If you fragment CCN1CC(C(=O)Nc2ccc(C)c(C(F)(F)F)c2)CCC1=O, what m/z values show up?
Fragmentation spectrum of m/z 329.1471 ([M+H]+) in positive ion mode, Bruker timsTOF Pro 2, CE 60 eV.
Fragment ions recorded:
Mass, RA, label
70.066, 15, C4H8N+
98.097, 23, C6H12N+
107.074, 33, 
109.045, 37, 
127.036, 75, C7H5F2+
156.063, 36, 
159.043, 42, C8H6F3+
174.053, 100, C8H7F3N+
176.068, 81, C8H9F3N+
188.069, 40, C9H9F3N+
210.073, 25, C11H10F2NO+
212.068, 25, C11H9F3N+
